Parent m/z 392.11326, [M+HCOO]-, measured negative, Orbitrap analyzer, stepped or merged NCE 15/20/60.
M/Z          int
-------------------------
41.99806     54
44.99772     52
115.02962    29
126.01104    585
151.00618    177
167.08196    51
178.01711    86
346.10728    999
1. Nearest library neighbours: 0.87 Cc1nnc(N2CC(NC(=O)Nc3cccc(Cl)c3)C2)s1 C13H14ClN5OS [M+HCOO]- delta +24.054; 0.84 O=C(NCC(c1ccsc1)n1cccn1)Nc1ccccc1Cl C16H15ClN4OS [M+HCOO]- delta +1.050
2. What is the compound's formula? C16H18ClN5O2
3. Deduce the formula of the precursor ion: C17H19ClN5O4-
4. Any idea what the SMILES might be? NC(=O)C1(NC(=O)c2cnn(-c3ccc(Cl)cc3)n2)CCCCC1
